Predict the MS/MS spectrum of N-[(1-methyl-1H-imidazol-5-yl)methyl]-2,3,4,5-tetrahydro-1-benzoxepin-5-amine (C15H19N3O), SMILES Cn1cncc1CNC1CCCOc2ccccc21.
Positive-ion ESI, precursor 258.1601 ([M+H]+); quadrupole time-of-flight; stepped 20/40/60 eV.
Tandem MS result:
Product m/z rel. int.
83.061      37
91.055      15
95.061      3
107.050     9
112.088     14
119.086     5
132.057     4
147.081     29
258.161     100
